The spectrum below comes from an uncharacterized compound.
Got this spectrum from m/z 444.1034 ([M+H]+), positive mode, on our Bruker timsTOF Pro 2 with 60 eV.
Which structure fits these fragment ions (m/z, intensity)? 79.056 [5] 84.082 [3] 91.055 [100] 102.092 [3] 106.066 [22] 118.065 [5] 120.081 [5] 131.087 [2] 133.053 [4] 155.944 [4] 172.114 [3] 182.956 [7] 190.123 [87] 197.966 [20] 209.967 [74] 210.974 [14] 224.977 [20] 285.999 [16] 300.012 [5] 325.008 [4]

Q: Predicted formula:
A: C20H22BrN5O2
Q: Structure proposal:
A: O=C(NCc1nc2ncc(Br)cc2[nH]1)C(c1ccccc1)N1CCC(O)CC1
